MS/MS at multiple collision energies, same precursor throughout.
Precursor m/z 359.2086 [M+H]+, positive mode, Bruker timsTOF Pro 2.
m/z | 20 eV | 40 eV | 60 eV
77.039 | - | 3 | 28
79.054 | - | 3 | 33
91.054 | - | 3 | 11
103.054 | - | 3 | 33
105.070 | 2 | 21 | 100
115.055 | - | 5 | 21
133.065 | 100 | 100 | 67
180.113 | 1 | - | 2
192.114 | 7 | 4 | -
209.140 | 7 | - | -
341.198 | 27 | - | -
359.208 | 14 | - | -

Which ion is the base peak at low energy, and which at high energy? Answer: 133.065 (C9H9O+) and 105.070 (C8H9+), respectively.
- Major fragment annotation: 341.198 C19H25N4O2+, 133.065 C9H9O+, 115.055 C9H7+, 105.070 C8H9+, 103.054 C8H7+, 91.054 C7H7+, 79.054 C6H7+, 77.039 C6H5+
- What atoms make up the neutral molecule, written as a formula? C19H26N4O3
- Compound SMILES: CCc1ccccc1C(=O)NCC1CC(c2nn(C)c(=O)n2C)CC1O
